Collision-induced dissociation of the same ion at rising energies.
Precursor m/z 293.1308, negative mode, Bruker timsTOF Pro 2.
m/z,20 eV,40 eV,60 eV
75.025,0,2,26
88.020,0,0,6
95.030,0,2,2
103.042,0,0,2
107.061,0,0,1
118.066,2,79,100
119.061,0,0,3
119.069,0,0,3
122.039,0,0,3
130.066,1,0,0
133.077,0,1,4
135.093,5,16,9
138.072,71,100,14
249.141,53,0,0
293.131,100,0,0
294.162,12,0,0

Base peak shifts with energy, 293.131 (C15H18FN2O3-) first, then 118.066 (C8H8N-) at the top of the ramp.
{"adduct": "[M-H]-", "fragments": "249.141 C14H18FN2O-; 138.072 C8H9FN-; 135.093 C8H11N2-; 118.066 C8H8N-", "formula": "C15H19FN2O3", "smiles": "CC1CN(C(=O)c2ccc(N(C)C)cc2F)CC1C(=O)O"}
